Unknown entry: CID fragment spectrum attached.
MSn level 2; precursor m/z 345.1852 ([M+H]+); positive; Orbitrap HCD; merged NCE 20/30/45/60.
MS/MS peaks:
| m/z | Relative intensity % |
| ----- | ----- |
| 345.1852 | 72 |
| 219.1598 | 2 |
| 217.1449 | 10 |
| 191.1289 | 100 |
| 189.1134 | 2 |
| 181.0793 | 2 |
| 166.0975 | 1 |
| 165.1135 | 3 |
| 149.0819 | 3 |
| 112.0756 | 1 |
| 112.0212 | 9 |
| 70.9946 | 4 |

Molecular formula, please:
C17H24N6S
Propose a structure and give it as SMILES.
N1(c2cnsn2)CCN(c2nc(C(C)(C)C)nc3c2CCC3)CC1
